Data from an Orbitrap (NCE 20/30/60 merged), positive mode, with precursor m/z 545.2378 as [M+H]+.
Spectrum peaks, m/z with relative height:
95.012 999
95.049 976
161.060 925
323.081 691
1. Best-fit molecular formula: C29H36O10
2. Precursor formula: C29H37O10+
3. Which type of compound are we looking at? Lipids and lipid-like molecules > Steroids and steroid derivatives > Steroid lactones
4. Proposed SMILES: C12C(O)C(OC(C)=O)C3(C)C(CCC4(C)C(c5ccoc5)OC(=O)C5OC543)C1(C=CC(=O)OC)COC2(C)C
